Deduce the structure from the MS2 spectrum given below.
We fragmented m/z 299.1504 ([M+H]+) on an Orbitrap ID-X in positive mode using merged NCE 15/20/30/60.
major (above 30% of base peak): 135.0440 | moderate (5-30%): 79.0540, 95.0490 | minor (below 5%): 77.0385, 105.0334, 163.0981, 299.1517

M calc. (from [M+H]+): 299.1504 - 1.0073 = 298.1431 Da
Taking C16H18N4O2 from the 14 candidates at 5 ppm (+0.5 ppm error, RDBE 10).
Given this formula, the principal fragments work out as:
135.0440 C8H7O2+, loss of C8H12N4; methylenedioxybenzyl or methoxybenzoyl
105.0334 C7H5O+, loss of C9H14N4O
95.0490 C6H7O+, loss of C10H12N4O
79.0540 C6H7+, loss of C10H12N4O2
Product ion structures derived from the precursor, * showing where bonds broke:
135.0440 *Cc1ccc2c(c1)OCO2
Our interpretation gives piribedil (C16H18N4O2): c1cnc(N2CCN(Cc3ccc4c(c3)OCO4)CC2)nc1
Any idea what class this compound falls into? Diazinanes / Piperazines
